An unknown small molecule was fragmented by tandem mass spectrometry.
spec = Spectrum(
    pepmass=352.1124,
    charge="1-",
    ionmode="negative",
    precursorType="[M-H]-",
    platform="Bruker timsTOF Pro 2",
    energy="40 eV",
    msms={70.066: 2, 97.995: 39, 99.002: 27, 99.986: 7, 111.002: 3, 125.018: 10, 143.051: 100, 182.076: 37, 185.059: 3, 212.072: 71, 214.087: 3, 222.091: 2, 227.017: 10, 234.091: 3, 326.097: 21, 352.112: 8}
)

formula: C19H19N3O2S
name: 3-[4-(1,3-thiazol-2-yl)-1,4-diazepane-1-carbonyl]naphthalen-2-ol
smiles: O=C(c1cc2ccccc2cc1O)N1CCCN(c2nccs2)CC1
